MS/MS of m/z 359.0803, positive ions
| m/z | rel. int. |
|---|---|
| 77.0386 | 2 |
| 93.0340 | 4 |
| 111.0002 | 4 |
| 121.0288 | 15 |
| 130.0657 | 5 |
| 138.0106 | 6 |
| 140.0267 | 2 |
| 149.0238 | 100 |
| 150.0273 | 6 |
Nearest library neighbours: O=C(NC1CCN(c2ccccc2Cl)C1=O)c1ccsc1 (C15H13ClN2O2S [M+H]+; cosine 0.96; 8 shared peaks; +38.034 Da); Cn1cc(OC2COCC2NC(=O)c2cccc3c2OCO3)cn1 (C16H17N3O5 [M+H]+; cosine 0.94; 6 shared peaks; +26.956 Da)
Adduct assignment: [M+H]+
Which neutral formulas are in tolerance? C18H15ClN2O4 (+2.8 ppm), C16H20ClFN2S2 (-2.9 ppm), C13H15ClF4N2O3 (+6.4 ppm); 133 CHNOPSFCl formulas within 10 ppm
So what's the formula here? C18H15ClN2O4
Loss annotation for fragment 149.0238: C10H11ClN2O
Note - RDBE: 12
Top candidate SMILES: O=C(NC1CCN(c2ccc(Cl)cc2)C1=O)c1cccc2c1OCO2
Instrument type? Bruker timsTOF Pro 2
Which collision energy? 60 eV
